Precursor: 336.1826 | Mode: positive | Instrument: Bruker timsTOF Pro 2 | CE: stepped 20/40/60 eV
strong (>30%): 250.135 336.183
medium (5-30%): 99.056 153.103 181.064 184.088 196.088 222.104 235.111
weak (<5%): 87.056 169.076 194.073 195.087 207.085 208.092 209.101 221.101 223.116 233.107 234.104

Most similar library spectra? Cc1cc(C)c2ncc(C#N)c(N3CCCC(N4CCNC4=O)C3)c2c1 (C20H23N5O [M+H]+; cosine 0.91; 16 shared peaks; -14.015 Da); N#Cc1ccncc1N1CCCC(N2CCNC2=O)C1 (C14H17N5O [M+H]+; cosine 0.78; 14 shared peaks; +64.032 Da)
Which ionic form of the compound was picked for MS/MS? [M+H]+
What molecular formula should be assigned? C19H21N5O
Peak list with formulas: 250.135 C16H16N3+, 196.088 C12H10N3+, 99.056 C4H7N2O+
What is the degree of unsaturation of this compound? 12
Give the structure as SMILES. Cc1cccc2c(N3CCCC(N4CCNC4=O)C3)c(C#N)cnc12
